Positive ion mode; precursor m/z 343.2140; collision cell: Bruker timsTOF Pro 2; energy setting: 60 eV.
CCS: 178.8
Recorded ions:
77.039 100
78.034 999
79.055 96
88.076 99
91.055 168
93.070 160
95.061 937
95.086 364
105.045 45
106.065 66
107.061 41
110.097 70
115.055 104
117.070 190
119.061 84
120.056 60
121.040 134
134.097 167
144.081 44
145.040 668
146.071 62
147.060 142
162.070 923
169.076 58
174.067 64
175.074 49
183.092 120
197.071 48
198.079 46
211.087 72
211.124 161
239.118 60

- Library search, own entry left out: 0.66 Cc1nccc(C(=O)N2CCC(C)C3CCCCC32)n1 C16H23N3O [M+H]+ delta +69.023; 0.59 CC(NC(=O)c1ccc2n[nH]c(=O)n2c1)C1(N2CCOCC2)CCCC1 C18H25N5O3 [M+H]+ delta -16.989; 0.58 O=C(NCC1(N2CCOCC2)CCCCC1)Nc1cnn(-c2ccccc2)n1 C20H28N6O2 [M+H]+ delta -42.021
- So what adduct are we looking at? [M+H]+
- Monoisotopic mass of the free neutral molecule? 342.2056
- Which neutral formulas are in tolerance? C16H27FN4O3 (0.0 ppm), C19H26N4O2 (+3.4 ppm), C11H31ClN8S (-4.0 ppm); 32 CHNOPSFCl formulas within 10 ppm
- Proposed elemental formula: C19H26N4O2
- Connectivity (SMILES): O=c1cc(NCC2(N3CCOCC3)CCCCC2)nc2ccccn12
